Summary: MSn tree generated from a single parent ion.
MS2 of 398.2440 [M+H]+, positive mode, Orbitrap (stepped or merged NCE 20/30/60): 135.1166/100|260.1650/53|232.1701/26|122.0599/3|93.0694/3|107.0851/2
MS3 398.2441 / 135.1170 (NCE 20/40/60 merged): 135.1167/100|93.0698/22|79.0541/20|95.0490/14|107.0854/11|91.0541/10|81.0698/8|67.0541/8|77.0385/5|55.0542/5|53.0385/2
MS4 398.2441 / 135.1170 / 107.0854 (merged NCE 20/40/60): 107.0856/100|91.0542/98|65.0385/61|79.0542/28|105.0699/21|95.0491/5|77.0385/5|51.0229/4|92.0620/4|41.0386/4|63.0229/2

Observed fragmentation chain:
C23H32N3O3+, minus C13H17N3O3 gives C10H15+, minus C2H4 gives C8H11+
formula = C23H31N3O3
smiles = COc1ccc(CNC(=O)C2CCCN2C(=O)C23CC4CC(CC(C4)C2)C3)cn1
